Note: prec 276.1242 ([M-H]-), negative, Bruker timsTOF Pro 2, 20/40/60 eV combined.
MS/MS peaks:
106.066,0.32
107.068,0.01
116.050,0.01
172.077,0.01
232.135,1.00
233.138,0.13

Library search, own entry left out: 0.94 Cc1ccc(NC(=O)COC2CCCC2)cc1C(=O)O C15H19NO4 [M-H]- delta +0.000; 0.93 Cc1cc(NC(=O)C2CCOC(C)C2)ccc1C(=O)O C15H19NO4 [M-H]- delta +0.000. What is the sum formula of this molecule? C15H19NO4. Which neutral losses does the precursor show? CO2 (carbon dioxide) to 232.135. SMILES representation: C(=O)(O)Cc1ccccc1NC(=O)C1OC(C)CC1C.
